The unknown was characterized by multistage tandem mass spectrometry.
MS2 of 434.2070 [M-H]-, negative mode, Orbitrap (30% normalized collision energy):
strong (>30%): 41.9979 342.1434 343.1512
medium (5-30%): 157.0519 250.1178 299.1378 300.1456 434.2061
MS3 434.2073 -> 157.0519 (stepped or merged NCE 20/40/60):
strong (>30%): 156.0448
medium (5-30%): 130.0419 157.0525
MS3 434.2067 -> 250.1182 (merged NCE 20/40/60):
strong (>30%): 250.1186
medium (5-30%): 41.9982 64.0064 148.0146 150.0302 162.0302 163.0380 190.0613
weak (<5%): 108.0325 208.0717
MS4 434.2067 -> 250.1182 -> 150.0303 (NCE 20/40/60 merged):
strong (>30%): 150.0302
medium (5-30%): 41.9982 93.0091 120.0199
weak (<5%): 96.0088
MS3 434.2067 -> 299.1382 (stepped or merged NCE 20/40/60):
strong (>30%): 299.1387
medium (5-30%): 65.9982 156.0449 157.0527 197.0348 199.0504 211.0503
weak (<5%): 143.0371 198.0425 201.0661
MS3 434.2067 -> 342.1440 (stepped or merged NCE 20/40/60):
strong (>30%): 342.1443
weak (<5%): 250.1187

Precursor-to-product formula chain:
C25H28N3O4- -(C13H12O)-> C12H16N3O3- -(C6H12O)-> C6H4N3O2-
C25H28N3O4- -(C8H9NO)-> C17H19N2O3-
C25H28N3O4- -(C7H8)-> C18H20N3O4-
{"formula": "C25H29N3O4", "smiles": "CC(C)OCCCN1CC2=C(C1=O)C(c1ccc(OCc3ccccc3)cc1)NC(=O)N2", "name": "4-(4-(benzyloxy)phenyl)-6-(3-isopropoxypropyl)-3,4,6,7-tetrahydro-1H-pyrrolo(3,4-d)pyrimidine-2,5-dione"}
